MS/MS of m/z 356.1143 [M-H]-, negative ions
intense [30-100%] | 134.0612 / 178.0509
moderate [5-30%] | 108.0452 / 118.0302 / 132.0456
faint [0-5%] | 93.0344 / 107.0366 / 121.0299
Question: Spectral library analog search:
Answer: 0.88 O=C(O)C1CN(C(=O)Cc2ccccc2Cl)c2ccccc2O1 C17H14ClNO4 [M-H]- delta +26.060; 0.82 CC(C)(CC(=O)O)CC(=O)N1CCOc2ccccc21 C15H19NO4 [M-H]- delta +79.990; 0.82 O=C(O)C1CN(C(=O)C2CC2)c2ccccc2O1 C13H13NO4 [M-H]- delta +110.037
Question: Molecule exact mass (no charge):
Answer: 357.1212
Question: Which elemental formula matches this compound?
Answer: C19H19NO6
Question: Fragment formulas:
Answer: 178.0509 C9H8NO3-; 134.0612 C8H8NO-; 118.0302 C7H4NO-
Question: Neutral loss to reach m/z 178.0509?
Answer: C10H10O3
Question: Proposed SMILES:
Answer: COc1ccc(CC(=O)N2CC(C(=O)O)Oc3ccccc32)cc1OC
Question: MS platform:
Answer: Bruker timsTOF Pro 2
Question: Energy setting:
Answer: 40 eV
Question: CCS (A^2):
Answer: 182.7
